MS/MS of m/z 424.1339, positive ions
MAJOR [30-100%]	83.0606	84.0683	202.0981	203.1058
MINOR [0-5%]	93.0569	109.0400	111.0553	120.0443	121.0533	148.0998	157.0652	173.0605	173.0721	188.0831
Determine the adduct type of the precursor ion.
[M+H]+
Which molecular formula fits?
C22H21N3O4S
Major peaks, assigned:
202.0981 C11H12N3O+; 157.0652 C11H9O+; 109.0400 C5H5N2O+; 84.0683 C4H8N2+; 83.0606 C4H7N2+
Output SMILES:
COc1ccc(S(=O)(=O)Nc2c(C)n(C)n(-c3ccccc3)c2=O)c2ccccc12
Instrument:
Bruker timsTOF Pro 2
CE:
40 eV
Collision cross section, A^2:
194.8
